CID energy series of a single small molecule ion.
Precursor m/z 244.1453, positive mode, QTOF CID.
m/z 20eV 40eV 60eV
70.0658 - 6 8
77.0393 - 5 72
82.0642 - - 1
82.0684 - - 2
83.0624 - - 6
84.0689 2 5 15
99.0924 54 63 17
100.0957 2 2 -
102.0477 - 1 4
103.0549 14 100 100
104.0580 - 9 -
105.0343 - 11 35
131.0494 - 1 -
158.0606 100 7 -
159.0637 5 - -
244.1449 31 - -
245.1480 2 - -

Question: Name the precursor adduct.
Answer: [M+H]+
Question: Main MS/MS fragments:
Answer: 158.0606 C10H8NO+; 99.0924 C5H11N2+; 84.0689 C4H8N2+; 77.0393 C6H5+
Question: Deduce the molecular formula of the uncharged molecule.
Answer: C14H17N3O
Question: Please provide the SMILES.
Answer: c1ccc(-c2cnc(CN3CCNCC3)o2)cc1
